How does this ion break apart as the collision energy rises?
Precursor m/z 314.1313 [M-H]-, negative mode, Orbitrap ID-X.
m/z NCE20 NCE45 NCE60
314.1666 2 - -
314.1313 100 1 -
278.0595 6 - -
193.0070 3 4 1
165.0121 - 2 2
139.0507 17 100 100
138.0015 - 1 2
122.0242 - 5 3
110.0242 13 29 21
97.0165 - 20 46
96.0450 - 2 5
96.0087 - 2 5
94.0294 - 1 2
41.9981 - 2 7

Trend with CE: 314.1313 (C14H18F2N3O3-) dominant early, 139.0507 (C6H7N2O2-) dominant late.
FRAGMENTS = 139.0507 C6H7N2O2-; 110.0242 C5H4NO2-; 97.0165 C4H3NO2-
FORMULA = C14H19F2N3O3
SMILES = N1C(=O)C2CN(C(=O)NCC3CCCCC3(F)F)CC2C1=O
NAME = (3aR,6aS)-N-[(2,2-difluorocyclohexyl)methyl]-4,6-dioxo-octahydropyrrolo[3,4-c]pyrrole-2-carboxamide
